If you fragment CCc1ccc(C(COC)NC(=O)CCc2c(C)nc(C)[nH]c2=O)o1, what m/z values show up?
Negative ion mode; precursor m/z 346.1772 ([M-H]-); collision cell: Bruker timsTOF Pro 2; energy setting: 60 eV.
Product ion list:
BEGIN PEAKS
82.0292, 5 "C4H4NO-"
95.0501, 29 "C6H7O-"
107.0608, 3 "C6H7N2-"
108.0469, 4 "C6H6NO-"
121.0535, 5 "C7H7NO-"
122.0604, 6 "C7H8NO-"
123.0566, 11 "C6H7N2O-"
132.0461, 4 "C8H6NO-"
133.0407, 5 "C7H5N2O-"
135.0562, 71 "C7H7N2O-"
136.0636, 33
136.0766, 30 "C8H10NO-"
147.0561, 3 "C8H7N2O-"
149.0721, 100 "C8H9N2O-"
151.0892, 3 "C8H11N2O-"
162.0442, 63 "C8H6N2O2-"
174.0671, 4 "C9H8N3O-"
175.0517, 8 "C9H7N2O2-"
177.0667, 15 "C9H9N2O2-"
252.1150, 4 "C15H14N3O-"
END PEAKS
Ion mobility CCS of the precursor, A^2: 188.1
